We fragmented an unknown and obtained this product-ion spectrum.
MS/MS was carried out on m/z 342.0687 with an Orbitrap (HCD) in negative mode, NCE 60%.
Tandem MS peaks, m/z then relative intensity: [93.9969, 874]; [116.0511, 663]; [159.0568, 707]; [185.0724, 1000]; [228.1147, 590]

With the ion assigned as [M+Cl]-, the free molecule has mass 342.0687 - 34.9694 = 307.0993.
Even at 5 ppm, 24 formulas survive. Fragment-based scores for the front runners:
C12H11F2N7O -0.1 ppm, 62%
C14H17N3O3S +0.8 ppm, 100%
C14H15ClFN5 -2.3 ppm, 62%
C9H12F3N7O2 -3.8 ppm, 62%
C8H18N7O2PS +4.1 ppm, 85%
C8H18N7O2PS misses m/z 228.1147; C14H17N3O3S gets it as C13H14N3O-.
Fragment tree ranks C14H17N3O3S first (+0.8 ppm, RDBE 8).
Fragment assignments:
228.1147 C13H14N3O-, loss of CH3ClO2S
185.0724 C11H9N2O-, loss of C3H8ClNO2S
159.0568 C9H7N2O-, loss of C5H10ClNO2S
116.0511 C8H6N-, loss of C6H11ClN2O3S
93.9969 CH4NO2S-, loss of C13H13ClN2O
Which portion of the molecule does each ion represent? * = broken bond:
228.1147 *N1CCN(C(=O)c2cccc3cc[nH]c23)CC1
159.0568 *N(*)C(=O)c1cccc2cc[nH]c12
116.0511 *c1cccc2cc[nH]c12
93.9969 *N(*)S(C)(=O)=O
Identified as O=S(C)(=O)N1CCN(C(=O)c2cccc3cc[nH]c23)CC1 (molecular formula C14H17N3O3S).
